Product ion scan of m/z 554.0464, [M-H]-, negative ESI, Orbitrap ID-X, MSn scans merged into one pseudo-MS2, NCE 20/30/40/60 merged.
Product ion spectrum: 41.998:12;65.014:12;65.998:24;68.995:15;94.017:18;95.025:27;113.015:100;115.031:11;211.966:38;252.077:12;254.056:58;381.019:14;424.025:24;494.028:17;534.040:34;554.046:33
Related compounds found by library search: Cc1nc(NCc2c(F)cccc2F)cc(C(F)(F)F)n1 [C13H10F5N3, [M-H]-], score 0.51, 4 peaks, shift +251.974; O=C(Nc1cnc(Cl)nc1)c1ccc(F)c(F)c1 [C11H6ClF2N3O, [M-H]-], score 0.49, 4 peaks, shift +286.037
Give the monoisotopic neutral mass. 555.0551
Which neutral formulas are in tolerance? C18H20F2N3O11PS (+2.3 ppm), C22H17Cl2F6N3O3 (-2.6 ppm), C25H16Cl2FN5O5 (+4.4 ppm); 361 CHNOPSFCl formulas within 5 ppm
Determine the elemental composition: C22H17Cl2F6N3O3
Peak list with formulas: 534.040 C22H15Cl2F5N3O3-, 494.028 C20H12Cl2F6N3O-, 113.015 C4H2FN2O-, 95.025 C4H3N2O-, 68.995 CF3-, 65.998 C3NO-, 65.014 C3HN2-, 41.998 CNO-
RDBE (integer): 12
SMILES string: Cc1cc(C2=NOC(c3cc(Cl)cc(Cl)c3)(C(F)(F)F)C2)ccc1C(=O)NCC(=O)NCC(F)(F)F
What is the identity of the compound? Fluralaner
